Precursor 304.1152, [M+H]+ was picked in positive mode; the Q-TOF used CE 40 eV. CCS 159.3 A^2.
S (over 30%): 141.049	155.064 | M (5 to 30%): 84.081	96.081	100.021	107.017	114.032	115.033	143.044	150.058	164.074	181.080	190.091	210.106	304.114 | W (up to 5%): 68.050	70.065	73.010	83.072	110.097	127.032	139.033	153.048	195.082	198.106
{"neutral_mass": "303.1075", "precursor_ion": "C12H22N3O2S2+", "fragments": "155.064 C7H11N2S+; 141.049 C6H9N2S+; 115.033 C4H7N2S+", "formula": "C12H21N3O2S2", "rdbe": "4", "groups": "tertiary amine, aniline nitrogen, piperazine, thiazole", "smiles": "Cc1csc(N2CCN(CCS(C)(=O)=O)CC2C)n1"}
